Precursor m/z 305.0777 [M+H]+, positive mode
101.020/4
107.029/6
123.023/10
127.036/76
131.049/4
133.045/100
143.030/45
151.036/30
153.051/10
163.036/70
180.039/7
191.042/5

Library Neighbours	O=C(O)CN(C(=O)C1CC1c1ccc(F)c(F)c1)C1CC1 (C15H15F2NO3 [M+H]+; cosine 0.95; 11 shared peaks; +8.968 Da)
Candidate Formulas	C12H14F2N2O3S (+3.6 ppm), C12H17FN2O2S2 (-3.7 ppm), C12H14F6S (-5.3 ppm), C15H10F6 (+5.8 ppm); 67 CHNOPSFCl formulas within 10 ppm
Formula	C12H14F2N2O3S
Fragments	163.036 C10H5F2+, 151.036 C9H5F2+, 143.030 C10H4F+, 133.045 C9H6F+, 127.036 C7H5F2+
Smiles	NS(=O)(=O)CCNC(=O)C1CC1c1cccc(F)c1F
Name	2-(2,3-difluorophenyl)-N-(2-sulfamoylethyl)cyclopropane-1-carboxamide
Instrument	Bruker timsTOF Pro 2
Collision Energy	60 eV
Ccs	166.0
